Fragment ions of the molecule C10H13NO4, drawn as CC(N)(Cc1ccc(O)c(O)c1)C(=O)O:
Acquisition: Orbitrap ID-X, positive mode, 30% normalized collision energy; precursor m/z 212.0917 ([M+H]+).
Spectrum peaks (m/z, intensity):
(139.039, 100%)
(166.087, 97%)
(111.044, 17%)
(123.044, 11%)
(149.060, 7%)
(131.049, 6%)
(195.066, 4%)
(151.076, 4%)
